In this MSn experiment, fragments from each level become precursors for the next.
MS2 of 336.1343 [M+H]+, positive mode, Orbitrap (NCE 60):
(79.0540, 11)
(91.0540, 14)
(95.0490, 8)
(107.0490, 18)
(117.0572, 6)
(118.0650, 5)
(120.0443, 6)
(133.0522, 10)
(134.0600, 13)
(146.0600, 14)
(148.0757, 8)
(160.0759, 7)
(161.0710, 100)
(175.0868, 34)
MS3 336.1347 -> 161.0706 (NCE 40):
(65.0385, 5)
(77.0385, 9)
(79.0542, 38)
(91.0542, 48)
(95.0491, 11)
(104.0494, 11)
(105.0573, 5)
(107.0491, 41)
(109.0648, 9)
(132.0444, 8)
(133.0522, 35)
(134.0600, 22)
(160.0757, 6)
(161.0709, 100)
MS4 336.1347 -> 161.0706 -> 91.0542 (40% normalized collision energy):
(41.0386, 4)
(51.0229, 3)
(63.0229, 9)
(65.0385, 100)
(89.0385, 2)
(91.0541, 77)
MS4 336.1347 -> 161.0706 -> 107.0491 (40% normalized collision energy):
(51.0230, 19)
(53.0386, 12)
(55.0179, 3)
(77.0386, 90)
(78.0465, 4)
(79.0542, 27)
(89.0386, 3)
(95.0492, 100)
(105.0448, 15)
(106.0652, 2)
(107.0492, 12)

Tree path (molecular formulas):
C19H18N3O3+ -(C10H9NO2)-> C9H9N2O+ -(C2H2N2O)-> C7H7+
C19H18N3O3+ -(C10H9NO2)-> C9H9N2O+ -(C2H2N2)-> C7H7O+
1. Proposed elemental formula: C19H17N3O3
2. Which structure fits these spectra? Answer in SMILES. COc1ccccc1-c1cc(CNc2nc3cc(C)ccc3o2)on1
